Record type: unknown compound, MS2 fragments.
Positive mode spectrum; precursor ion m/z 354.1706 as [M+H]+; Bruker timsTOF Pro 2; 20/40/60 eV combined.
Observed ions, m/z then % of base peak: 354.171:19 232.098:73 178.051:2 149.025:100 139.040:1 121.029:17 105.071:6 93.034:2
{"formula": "C21H23NO4", "smiles": "O=C(O)c1ccc(C(=O)N2CCC(OCCc3ccccc3)CC2)cc1"}
